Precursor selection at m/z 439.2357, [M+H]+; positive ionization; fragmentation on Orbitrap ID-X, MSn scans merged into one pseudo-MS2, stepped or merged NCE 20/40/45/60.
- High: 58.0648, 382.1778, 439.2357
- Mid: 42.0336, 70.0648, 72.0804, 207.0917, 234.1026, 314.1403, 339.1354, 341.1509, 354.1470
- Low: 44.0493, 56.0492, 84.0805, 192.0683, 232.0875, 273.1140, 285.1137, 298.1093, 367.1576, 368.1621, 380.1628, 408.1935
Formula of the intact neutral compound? C25H26N8
Assign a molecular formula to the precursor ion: C25H27N8+
Detected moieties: tertiary amine; aniline nitrogen; benzene ring; pyridine; piperazine; pyrazole; pyrimidine
In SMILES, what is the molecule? c1cc(-c2cnc3[nH]c4c(C)nc(-c5cnn(C)c5)nc4c3c2)ccc1N1CCN(C)CC1
